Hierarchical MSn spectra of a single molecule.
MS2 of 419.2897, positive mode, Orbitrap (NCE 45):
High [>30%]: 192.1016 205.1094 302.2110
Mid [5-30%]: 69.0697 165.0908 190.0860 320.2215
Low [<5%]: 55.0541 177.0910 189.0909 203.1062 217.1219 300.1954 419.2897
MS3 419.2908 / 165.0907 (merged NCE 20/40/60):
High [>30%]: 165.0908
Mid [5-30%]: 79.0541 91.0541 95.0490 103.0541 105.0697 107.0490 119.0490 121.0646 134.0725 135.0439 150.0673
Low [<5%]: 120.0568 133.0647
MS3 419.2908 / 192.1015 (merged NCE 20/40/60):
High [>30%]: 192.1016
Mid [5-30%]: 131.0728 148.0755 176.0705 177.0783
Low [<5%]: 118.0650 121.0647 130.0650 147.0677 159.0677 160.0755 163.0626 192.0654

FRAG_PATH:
C24H39N2O4+, minus C14H26N2O2 gives C10H13O2+
C24H39N2O4+, minus C13H25NO2 gives C11H14NO2+
Which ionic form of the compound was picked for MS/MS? [M+H]+
Proposed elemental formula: C24H38N2O4
Which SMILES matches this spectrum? COc1cc2c(cc1OC)C1CC(OC(=O)C(N)C(C)C)C(CC(C)C)CN1CC2
Library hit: Valbenazine
